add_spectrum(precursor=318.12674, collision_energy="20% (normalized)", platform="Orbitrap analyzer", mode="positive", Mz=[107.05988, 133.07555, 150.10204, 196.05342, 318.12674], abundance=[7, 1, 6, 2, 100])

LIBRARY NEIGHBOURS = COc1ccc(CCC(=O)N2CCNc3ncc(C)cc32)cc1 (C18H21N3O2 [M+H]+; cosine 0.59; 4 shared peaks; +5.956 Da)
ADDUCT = [M+H]+
FORMULA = C16H19N3O2S
FRAGMENTS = 150.10204 C8H12N3+; 107.05988 C6H7N2+
SMILES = O=S(=O)(CCc1ccccc1)NC1CN(c2ccccn2)C1
